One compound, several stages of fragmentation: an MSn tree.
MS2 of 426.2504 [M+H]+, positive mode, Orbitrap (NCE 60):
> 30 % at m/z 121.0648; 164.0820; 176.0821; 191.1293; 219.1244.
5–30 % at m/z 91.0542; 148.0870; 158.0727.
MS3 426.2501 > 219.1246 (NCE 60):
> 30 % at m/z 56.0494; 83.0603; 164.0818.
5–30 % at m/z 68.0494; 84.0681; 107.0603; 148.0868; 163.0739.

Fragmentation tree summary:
C23H32N5O3+ -(C12H17NO2)-> C11H15N4O+
Top-ranked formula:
C23H31N5O3
What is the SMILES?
COc1ccccc1CC(C)CC(=O)N1CCN(c2nnc(C)c(C)c2C(N)=O)CC1
